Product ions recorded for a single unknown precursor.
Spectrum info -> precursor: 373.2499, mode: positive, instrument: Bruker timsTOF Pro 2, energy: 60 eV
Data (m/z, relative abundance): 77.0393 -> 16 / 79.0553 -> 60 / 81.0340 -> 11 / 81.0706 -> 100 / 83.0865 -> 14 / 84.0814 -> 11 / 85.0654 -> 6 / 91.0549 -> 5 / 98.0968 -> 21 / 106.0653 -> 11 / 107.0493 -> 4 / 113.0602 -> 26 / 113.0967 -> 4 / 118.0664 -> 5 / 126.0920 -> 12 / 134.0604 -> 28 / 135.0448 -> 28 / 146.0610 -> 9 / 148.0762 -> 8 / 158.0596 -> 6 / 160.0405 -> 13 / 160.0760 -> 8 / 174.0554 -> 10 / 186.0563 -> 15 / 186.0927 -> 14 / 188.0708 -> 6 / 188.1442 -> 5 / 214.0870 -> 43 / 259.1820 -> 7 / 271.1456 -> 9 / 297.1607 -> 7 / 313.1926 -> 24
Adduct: [M+H]+
Precursor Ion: C22H33N2O3+
Formula: C22H32N2O3
Smiles: COCCC1(C(=O)Nc2ccc(C(=O)N3CCCC(C)C3)cc2C)CCC1
